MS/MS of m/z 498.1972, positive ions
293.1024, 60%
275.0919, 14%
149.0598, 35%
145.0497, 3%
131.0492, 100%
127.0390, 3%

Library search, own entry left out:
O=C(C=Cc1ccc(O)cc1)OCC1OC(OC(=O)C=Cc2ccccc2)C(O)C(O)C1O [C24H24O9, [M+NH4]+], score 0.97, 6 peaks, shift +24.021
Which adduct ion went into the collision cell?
[M+NH4]+
Possible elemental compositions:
C23H28O11 (+0.4 ppm), C12H21F5N10O5 (+3.6 ppm), C20H28N6O4S2 (+4.2 ppm); 174 CHNOPSFCl formulas within 5 ppm
Top-ranked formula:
C23H28O11
Major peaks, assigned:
293.1024 C15H17O6+; 149.0598 C9H9O2+; 131.0492 C9H7O+
How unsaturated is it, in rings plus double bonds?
10
Compound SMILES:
COC(=O)C1=CC(O)C(O)C(OC2OC(COC(=O)C=Cc3ccccc3)C(O)C(O)C2O)C1
Instrument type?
Orbitrap ID-X
CE:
20% (normalized)
